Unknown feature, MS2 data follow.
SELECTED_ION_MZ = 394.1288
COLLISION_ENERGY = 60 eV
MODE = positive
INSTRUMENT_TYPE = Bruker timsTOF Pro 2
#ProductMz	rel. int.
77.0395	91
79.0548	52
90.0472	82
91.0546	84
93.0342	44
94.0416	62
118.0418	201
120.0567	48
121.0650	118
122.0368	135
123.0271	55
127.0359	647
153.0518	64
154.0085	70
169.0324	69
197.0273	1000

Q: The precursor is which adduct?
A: [M+H]+
Q: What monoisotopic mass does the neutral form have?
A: 393.1210
Q: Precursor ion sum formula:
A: C20H22F2NO3S+
Q: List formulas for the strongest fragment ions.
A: 197.0273 C9H9O3S+, 127.0359 C7H5F2+, 121.0650 C8H9O+, 118.0418 C8H6O+, 91.0546 C7H7+
Q: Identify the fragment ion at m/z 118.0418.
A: C8H6O+
Q: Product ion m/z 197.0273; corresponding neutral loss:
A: C11H13F2N
Q: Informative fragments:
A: 91.0546 = benzyl/tropylium
Q: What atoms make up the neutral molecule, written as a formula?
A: C20H21F2NO3S
Q: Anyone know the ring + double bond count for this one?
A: 10
Q: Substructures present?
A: amide, benzene ring, pyrrolidine, aryl fluoride
Q: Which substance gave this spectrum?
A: 2-[(2,5-difluorophenyl)methyl]-1-(3-methanesulfonyl-4-methylbenzoyl)pyrrolidine
Q: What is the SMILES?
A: Cc1ccc(C(=O)N2CCCC2Cc2cc(F)ccc2F)cc1S(C)(=O)=O
